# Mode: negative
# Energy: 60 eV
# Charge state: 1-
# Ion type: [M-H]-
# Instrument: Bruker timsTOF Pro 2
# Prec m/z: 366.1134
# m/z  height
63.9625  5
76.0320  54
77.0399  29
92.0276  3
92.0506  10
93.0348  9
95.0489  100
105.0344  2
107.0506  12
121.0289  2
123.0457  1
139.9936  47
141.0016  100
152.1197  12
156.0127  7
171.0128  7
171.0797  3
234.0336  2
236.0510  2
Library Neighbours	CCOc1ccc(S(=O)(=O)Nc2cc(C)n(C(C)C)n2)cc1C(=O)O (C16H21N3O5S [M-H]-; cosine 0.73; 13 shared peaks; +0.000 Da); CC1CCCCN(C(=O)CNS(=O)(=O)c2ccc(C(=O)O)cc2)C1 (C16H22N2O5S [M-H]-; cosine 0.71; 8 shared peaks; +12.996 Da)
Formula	C16H21N3O5S
Fragments	141.0016 C6H5O2S-, 95.0489 C6H7O-, 76.0320 C6H4-
Smiles	CCC(C)n1nc(NS(=O)(=O)c2ccc(OC)c(C(=O)O)c2)cc1C
